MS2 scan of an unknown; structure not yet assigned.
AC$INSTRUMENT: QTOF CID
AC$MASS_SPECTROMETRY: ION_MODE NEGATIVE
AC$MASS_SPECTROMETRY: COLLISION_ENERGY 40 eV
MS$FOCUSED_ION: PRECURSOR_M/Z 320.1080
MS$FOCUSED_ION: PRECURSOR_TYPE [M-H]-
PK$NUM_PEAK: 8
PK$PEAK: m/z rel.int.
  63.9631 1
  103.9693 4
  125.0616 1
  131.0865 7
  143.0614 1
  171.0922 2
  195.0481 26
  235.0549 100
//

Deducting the [M-H]- adduct from the precursor gives 320.1080 + 1.0073 = 321.1153 Da.
Neutral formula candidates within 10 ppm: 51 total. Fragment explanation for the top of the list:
C15H19N3O3S +1.8 ppm, 100%
C13H21FNO5P +3.5 ppm, 97%
C9H20N7O2PS +5.0 ppm, 100%
Coverage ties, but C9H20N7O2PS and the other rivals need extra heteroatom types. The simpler C15H19N3O3S is right (+1.8 ppm; RDBE 8).
Product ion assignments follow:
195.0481 C10H11O2S-, loss of C5H7N3O
131.0865 C10H11-, loss of C5H7N3O3S
Annotated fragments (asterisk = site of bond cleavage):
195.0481 *S(=O)(=O)c1ccc2c(c1)CCCC2
131.0865 *c1ccc2c(c1)CCCC2
The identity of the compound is CC(C)c1nnc(NS(=O)(=O)c2ccc3c(c2)CCCC3)o1, formula C15H19N3O3S.
